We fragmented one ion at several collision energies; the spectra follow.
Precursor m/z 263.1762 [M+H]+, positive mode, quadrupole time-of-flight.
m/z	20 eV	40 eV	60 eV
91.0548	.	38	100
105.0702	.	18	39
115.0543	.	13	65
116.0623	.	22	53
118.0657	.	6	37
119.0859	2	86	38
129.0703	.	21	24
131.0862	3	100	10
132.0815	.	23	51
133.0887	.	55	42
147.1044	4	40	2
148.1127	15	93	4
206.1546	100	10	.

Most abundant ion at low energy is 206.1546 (C13H20NO+); at high energy it is 91.0548 (C7H7+).
1. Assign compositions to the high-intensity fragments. 206.1546 C13H20NO+, 148.1127 C10H14N+, 147.1044 C10H13N+, 133.0887 C9H11N+, 132.0815 C9H10N+, 131.0862 C10H11+, 129.0703 C10H9+, 119.0859 C9H11+
2. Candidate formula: C15H22N2O2
3. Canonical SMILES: CNC(=O)N1CC(c2cc(C)ccc2C)OCC1C
